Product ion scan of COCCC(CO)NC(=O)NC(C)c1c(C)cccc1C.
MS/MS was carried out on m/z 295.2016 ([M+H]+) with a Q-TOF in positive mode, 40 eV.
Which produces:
70.0662 = 22 <C4H8N+>
71.0503 = 11 <C4H7O+>
74.0611 = 16 <C3H8NO+>
91.0549 = 9 <C7H7+>
105.0705 = 24 <C8H9+>
120.1026 = 17 <C5H14NO2+>
131.0858 = 30 <C10H11+>
133.1019 = 100 <C10H13+>
CCS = 166.0
